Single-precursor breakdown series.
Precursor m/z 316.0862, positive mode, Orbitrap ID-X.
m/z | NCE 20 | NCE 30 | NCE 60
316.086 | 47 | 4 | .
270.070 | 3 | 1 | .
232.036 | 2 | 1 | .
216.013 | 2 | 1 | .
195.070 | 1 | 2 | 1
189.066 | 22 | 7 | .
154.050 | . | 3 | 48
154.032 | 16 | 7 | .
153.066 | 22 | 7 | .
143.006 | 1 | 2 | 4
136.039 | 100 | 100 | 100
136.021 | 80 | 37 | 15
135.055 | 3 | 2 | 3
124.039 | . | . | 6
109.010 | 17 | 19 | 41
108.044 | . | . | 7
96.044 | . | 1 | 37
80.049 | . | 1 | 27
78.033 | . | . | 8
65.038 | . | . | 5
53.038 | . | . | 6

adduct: [M+H]+
fragments: 153.066 C7H9N2O2+; 136.039 C7H6NO2+; 96.044 C5H6NO+; 80.049 C5H6N+
formula: C14H13N5O2S
smiles: c1cscc1-n1cc(CNC(=O)c2cccnc2OC)nn1
